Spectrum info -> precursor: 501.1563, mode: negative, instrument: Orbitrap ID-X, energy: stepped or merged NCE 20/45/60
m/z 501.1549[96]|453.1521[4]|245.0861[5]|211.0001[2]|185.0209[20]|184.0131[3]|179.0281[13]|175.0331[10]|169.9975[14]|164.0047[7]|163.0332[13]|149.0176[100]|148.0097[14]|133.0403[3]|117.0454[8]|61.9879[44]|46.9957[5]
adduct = [M-H]-
neutral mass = 502.1643
formula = C23H30N6OS3
groups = amide, tertiary amine, thioether, benzene ring, pyridine, piperazine, imidazole
smiles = CSc1cc(C)nc(SC)c1NC(=O)CN1CCN(CCSc2nc3ccccc3[nH]2)CC1
